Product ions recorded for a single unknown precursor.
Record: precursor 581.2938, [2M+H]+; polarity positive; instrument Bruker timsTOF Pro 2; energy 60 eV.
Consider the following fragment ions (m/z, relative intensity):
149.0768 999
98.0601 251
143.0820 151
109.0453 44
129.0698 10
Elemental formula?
C16H19FN2O2
Proposed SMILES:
C(=O)(NC1CCCc2cc(F)ccc21)C1CCCC(=O)N1
What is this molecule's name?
(2R)-N-[(1R)-6-fluoro-1,2,3,4-tetrahydronaphthalen-1-yl]-6-oxopiperidine-2-carboxamide
